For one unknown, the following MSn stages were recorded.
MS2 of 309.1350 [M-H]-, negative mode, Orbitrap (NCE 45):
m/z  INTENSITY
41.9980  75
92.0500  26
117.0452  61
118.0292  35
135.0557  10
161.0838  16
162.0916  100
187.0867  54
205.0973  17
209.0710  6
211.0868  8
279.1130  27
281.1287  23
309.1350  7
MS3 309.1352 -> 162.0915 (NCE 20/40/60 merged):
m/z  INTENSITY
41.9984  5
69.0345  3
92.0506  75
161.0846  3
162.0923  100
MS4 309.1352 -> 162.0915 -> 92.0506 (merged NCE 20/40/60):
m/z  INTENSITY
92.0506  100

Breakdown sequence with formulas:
C17H17N4O2- -(C7H5N3O)-> C10H12NO- -(C4H6O)-> C6H6N-
Suggest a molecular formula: C17H18N4O2. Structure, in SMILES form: c1(NC(=O)CCC)ccc(C(=O)NN=Cc2cccnc2)cc1.
